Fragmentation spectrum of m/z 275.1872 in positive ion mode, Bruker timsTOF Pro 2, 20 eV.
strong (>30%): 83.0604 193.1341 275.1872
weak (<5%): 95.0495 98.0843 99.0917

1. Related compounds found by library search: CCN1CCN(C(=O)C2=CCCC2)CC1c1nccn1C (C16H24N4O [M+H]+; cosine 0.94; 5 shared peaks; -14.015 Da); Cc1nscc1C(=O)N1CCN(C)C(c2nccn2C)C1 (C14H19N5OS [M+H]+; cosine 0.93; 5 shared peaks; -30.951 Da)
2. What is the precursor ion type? [M+H]+
3. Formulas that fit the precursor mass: C15H22N4O (+2.1 ppm), C13H27N2O2P (-4.0 ppm), C10H22F4N4 (+6.8 ppm), C8H19FN10 (+7.7 ppm); 8 CHNOPSFCl formulas within 10 ppm
4. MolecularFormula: C15H22N4O
5. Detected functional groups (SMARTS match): amide, tertiary amine, piperazine, imidazole
6. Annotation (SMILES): CN1CCN(C(=O)C2=CCCC2)CC1c1nccn1C
